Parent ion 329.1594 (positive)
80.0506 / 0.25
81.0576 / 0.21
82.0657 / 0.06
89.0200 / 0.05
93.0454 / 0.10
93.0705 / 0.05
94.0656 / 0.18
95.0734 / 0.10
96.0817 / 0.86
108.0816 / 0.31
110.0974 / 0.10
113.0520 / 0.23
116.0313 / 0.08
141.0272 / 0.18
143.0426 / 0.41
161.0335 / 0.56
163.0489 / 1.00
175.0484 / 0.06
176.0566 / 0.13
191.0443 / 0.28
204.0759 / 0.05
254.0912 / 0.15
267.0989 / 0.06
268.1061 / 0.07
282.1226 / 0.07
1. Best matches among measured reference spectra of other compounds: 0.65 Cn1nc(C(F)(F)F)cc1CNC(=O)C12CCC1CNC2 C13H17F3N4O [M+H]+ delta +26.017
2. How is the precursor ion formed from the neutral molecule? [M+H]+
3. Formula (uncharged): C15H19F3N4O
4. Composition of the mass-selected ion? C15H20F3N4O+
5. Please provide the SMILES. CC12CNCC1(C)CN(C(=O)c1nc(C)cc(C(F)(F)F)n1)C2
6. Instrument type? Bruker timsTOF Pro 2
7. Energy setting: 60 eV
8. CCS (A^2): 169.1
